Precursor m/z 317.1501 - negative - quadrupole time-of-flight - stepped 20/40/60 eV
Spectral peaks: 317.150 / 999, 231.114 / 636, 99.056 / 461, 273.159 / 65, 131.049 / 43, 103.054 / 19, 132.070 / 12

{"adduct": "[M-H]-", "neutral_mass": "318.1580", "formula": "C17H22N2O4", "smiles": "CC(C)N1CCC(NC(=O)CCc2ccc(C(=O)O)cc2)C1=O"}
